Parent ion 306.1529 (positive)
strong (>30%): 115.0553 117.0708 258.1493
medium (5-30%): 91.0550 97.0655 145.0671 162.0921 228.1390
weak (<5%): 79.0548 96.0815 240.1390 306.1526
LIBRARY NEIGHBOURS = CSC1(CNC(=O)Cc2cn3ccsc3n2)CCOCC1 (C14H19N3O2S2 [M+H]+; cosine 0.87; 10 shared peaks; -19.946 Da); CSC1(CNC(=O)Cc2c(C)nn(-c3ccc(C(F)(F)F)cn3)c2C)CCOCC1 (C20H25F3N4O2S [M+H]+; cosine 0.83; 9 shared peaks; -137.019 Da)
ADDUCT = [M+H]+
NEUTRAL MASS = 305.1449
FORMULA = C17H23NO2S
PRECURSOR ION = C17H24NO2S+
NEUTRAL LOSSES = CH4S (methanethiol) to 258.1493
SMILES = CSC1(CNC(=O)C2(c3ccccc3)CC2)CCOCC1
INSTRUMENT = Bruker timsTOF Pro 2
COLLISION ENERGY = 20/40/60 eV combined
CCS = 171.9
